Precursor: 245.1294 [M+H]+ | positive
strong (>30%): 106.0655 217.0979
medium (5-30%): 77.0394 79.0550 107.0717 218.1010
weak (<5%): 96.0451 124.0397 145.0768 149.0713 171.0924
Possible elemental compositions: C7H16N8S (+1.1 ppm), C6H18ClFN6O (+2.7 ppm), C14H16N2O2 (+3.9 ppm), C8H18F2N2O4 (-5.5 ppm), C9H17ClN6 (+7.4 ppm); 12 CHNOPSFCl formulas within 10 ppm. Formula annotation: C14H16N2O2. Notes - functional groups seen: imide, pyridine. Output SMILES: Cc1cncc(CN2C(=O)CC3(CCC3)C2=O)c1. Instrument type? Bruker timsTOF Pro 2. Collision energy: 40 eV.
